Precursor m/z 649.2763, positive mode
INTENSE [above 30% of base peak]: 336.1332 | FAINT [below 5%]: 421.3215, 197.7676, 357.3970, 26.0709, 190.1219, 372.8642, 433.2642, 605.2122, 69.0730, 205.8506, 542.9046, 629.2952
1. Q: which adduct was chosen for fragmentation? [2M+Na]+
2. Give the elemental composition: C17H19N3O3
3. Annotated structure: COC1(c2nc(-c3cccc(N4CCCC4=O)c3)no2)CCC1
4. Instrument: Bruker timsTOF Pro 2
5. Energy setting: stepped 20/40/60 eV
6. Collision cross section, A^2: 233.7
